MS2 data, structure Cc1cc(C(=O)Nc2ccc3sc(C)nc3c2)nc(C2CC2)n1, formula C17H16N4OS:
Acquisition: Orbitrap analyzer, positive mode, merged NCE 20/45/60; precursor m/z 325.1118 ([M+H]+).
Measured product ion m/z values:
tall (30-100%): 325.1116 [C17H17N4OS+],191.0272 [C9H7N2OS+],135.0914 [C8H11N2+]
medium (5-30%): 307.1019 [C17H15N4S+],133.0756 [C8H9N2+],68.0491
short (0-5%): 150.0006
